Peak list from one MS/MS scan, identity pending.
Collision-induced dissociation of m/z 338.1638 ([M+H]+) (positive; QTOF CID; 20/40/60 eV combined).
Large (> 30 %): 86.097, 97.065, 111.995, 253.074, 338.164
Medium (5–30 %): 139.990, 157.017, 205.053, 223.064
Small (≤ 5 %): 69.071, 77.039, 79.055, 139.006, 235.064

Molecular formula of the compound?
C17H24ClN3O2
Functional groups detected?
amide, tertiary amine, pyridine, piperidine, aryl chloride
Resolved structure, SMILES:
Clc1ccnc(C(=O)NCC2(N3CCCCC3)CCOCC2)c1
